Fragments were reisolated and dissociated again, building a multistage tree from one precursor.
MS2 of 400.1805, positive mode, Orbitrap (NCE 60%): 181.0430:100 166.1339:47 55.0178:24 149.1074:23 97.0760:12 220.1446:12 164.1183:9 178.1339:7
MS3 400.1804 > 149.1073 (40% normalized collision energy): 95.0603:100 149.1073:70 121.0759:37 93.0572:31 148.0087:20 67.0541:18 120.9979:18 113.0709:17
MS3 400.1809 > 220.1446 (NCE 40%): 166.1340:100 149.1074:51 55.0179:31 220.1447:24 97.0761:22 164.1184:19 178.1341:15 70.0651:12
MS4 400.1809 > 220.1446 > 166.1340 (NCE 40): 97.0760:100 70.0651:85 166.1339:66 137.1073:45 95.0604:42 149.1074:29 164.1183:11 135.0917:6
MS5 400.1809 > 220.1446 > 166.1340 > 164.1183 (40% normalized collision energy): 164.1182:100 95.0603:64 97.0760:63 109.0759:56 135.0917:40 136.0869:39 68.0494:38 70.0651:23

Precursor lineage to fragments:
C20H26N5O2S+ -(C11H13N3O2S)-> C9H13N2+
C20H26N5O2S+ -(C8H8N2OS)-> C12H18N3O+ -(C3H2O)-> C9H16N3+ -(H2)-> C9H14N3+
1. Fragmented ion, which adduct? [M+H]+
2. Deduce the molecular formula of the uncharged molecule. C20H25N5O2S
3. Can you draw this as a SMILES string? Cc1sc2ncn(CCC(=O)N3CCCC(c4cc(C)[nH]n4)C3)c(=O)c2c1C
